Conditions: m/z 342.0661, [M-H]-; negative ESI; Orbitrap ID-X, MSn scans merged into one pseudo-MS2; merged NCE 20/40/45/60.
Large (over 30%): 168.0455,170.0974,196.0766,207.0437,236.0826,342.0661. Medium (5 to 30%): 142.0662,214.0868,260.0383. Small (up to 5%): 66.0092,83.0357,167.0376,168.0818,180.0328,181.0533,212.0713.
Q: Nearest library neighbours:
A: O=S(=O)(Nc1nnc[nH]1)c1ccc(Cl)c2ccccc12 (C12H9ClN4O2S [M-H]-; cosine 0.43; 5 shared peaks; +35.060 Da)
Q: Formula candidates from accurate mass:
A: C10H14ClN9OS (+0.9 ppm), C15H13N5O3S (-1.6 ppm), C8H16F3NO10 (+2.2 ppm), C11H16ClF2N3O5 (-3.7 ppm); 47 CHNOPSFCl formulas within 5 ppm
Q: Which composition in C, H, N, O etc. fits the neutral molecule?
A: C15H13N5O3S
Q: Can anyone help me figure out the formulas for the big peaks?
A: 260.0383 C13H10NO3S-; 196.0766 C13H10NO-; 170.0974 C12H12N-; 168.0455 C11H6NO-; 142.0662 C10H8N-
Q: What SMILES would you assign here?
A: CCN1C(=O)c2cccc3c(S(=O)(=O)Nc4ncn[nH]4)ccc1c23
